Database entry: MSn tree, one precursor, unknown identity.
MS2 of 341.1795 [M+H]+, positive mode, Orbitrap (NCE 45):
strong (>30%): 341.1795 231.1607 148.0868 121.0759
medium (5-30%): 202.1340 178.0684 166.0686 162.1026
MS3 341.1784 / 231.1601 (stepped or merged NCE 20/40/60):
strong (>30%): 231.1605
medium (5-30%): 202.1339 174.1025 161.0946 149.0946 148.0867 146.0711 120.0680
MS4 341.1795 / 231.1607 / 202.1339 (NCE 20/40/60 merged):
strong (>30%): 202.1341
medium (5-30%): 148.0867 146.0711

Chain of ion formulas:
C19H25N4S+, minus C6H6S gives C13H19N4+, minus CH3N gives C12H16N3+
Question: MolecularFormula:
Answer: C19H24N4S
Question: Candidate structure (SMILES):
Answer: c1nc(C2CC2)cc(N2CCC(N3CCc4sccc4C3)CC2)n1
